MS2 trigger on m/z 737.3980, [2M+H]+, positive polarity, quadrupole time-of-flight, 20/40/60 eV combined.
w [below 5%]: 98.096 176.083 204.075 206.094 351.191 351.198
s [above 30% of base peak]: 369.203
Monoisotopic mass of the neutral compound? 368.1961. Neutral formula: C19H24N6O2. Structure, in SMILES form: c1ccn(CC2CCN(C(=O)Cc3c(C)nc4cc(=O)[nH]n4c3C)CC2)n1. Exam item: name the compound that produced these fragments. 5,7-dimethyl-6-(2-oxo-2-{4-[(1H-pyrazol-1-yl)methyl]piperidin-1-yl}ethyl)-1H,2H-pyrazolo[1,5-a]pyrimidin-2-one.
